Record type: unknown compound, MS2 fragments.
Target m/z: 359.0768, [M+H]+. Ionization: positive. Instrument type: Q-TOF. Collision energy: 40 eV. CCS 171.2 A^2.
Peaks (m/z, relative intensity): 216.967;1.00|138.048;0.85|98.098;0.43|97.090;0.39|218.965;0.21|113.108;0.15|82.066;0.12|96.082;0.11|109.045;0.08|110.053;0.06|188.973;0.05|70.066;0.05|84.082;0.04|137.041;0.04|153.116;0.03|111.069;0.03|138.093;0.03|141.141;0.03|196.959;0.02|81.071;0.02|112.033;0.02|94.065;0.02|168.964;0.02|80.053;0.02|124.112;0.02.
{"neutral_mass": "358.0692", "precursor_ion": "C15H21BrFN2O2+", "fragments": "216.967 C8H7BrFO+; 138.048 C8H7FO+; 98.098 C6H12N+", "diagnostic_ions": "109.045 = fluorobenzyl; 84.082 = tetrahydropyridinium (piperidine type)", "formula": "C15H20BrFN2O2", "rdbe": "6", "groups": "amide; primary amine; benzene ring; piperidine; aryl fluoride; aryl bromide", "smiles": "CC(Oc1ccc(F)cc1Br)C(=O)N1CCC(N)CC1C"}
